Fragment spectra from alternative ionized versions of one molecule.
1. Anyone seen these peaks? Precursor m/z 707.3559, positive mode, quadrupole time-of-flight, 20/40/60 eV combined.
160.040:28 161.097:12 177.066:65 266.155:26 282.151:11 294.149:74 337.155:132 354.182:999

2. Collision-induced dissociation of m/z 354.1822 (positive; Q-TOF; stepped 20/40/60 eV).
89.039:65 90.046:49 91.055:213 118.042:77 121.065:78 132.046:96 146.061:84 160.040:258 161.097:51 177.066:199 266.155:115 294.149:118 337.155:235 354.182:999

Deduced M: 353.1743 from 707.3559 as [2M+H]+; 353.1749 from 354.1822 as [M+H]+.
FORMULA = C20H23N3O3
FRAGMENTS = from the [2M+H]+ precursor, 354.182 C20H24N3O3+, 337.155 C20H21N2O3+, 294.149 C19H20NO2+, 177.066 C9H9N2O2+
SMILES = COc1ccc(C2CCN(C(=O)c3ccc(CNC(N)=O)cc3)C2)cc1
